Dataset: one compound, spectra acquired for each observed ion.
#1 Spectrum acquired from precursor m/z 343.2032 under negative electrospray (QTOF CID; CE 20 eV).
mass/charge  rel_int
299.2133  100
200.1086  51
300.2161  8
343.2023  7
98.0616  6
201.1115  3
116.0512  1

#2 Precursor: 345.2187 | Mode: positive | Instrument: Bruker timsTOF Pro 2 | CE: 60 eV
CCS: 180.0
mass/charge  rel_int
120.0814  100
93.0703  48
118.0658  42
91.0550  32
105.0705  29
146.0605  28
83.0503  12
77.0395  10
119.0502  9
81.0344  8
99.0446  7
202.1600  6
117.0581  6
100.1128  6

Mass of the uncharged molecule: 344.2105 from 343.2032 as [M-H]-; 344.2114 from 345.2187 as [M+H]+.
Q: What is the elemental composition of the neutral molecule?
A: C20H28N2O3
Q: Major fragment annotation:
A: from the [M+H]+ precursor, 120.0814 C8H10N+, 118.0658 C8H8N+, 105.0705 C8H9+, 93.0703 C7H9+, 91.0550 C7H7+
Q: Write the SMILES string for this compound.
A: CC1CCCCN1Cc1ccccc1CNC(=O)C1(C(=O)O)CCC1
